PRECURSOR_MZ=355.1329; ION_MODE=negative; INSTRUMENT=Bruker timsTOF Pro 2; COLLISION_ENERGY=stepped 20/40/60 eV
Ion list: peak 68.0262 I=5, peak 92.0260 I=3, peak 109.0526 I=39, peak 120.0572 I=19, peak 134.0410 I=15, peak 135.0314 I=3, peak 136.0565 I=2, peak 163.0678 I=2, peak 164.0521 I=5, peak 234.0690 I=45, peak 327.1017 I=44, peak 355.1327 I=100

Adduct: [M-H]-
Which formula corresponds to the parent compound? C17H17FN6O2
What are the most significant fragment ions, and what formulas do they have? 327.1017 C15H12FN6O2-; 234.0690 C11H9FN3O2-; 135.0314 C5H3N4O-; 120.0572 C6H6N3-; 68.0262 C2H2N3-
Losses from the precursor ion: C2H4 (ethylene) to 327.1017
Output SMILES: N(C(=O)c1nn(-c2ccc(F)cc2C)cc1O)C1(c2nnc[nH]2)CCC1
